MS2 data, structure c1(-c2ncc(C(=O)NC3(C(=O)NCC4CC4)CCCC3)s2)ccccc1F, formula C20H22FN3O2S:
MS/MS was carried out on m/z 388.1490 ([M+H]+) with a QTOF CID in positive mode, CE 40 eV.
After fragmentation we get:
94.027/21 112.067/12 178.011/100 255.068/19 357.089/13
CCS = 268.3
